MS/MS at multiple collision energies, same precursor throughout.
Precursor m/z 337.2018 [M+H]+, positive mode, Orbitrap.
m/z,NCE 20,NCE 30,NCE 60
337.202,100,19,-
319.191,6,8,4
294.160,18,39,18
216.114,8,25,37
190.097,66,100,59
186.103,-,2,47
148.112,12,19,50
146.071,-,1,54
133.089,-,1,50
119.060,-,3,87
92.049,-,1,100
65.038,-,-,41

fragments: 294.160 C18H20N3O+, 216.114 C12H14N3O+, 190.097 C10H12N3O+, 186.103 C11H12N3+, 148.112 C10H14N+, 146.071 C8H8N3+, 133.089 C9H11N+, 119.060 C7H7N2+
formula: C20H24N4O
smiles: N1(C(=O)c2cc(C3CC3)ncn2)CCN(c2cc(C)ccc2C)CC1
